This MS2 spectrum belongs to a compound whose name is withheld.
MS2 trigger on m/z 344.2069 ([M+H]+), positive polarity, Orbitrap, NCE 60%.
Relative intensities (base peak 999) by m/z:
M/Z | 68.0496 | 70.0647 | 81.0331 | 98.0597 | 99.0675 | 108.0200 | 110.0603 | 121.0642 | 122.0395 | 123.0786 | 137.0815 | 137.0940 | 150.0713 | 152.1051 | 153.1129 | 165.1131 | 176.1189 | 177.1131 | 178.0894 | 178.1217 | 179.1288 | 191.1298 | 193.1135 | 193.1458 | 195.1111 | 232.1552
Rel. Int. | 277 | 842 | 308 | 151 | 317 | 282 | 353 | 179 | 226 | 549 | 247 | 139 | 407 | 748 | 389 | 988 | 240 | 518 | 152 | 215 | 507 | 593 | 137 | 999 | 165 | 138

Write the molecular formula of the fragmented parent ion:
C18H26N5O2+
Which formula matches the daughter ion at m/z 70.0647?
C4H8N+
Neutral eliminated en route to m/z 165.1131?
C10H13NO2
What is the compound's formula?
C18H25N5O2
Rings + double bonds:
9
Which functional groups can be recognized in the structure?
amide; piperidine
Identify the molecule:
1-[4-(5-CYCLOPROPYL-4H-1,2,4-TRIAZOL-3-YL)PIPERIDIN-1-YL]-3-(3,5-DIMETHYL-1,2-OXAZOL-4-YL)PROPAN-1-ONE
SMILES:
Cc1noc(C)c1CCC(=O)N1CCC(c2nc(C3CC3)n[nH]2)CC1
